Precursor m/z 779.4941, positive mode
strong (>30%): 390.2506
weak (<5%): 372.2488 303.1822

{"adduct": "[2M+H]+", "neutral_mass": "389.2427", "formula": "C20H31N5O3", "fragments": "390.2506 C20H32N5O3+", "groups": "amide, lactam, tertiary amine, piperidine, morpholine, imidazole", "smiles": "CN1C(=O)CC(C(=O)N2CCC(C)(N3CCOCC3)CC2)C1c1nccn1C", "instrument": "Bruker timsTOF Pro 2", "collision_energy": "20 eV", "ccs": "284.3"}
